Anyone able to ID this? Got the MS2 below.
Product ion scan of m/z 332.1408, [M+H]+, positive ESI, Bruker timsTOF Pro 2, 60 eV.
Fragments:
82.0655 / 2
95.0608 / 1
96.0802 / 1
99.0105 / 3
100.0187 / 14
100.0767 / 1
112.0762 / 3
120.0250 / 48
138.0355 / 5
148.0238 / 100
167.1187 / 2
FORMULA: C17H18FN3O3
SMILES: c1c(C(=O)N2CCC3OCCN(C(C)=O)C3C2)ccc(F)c1C#N
